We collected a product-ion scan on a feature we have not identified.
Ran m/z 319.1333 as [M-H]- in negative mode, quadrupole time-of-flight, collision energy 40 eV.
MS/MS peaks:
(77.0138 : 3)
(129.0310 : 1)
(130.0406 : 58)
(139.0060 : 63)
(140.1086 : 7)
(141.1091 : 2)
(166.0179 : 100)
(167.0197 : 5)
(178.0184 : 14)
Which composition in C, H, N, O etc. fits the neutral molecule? C16H21ClN4O. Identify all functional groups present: amide, pyrazole, pyrimidine, aryl chloride. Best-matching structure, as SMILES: C1CCC1C(C)(C)C(=O)NCCc1cnc2c(Cl)cnn2c1.
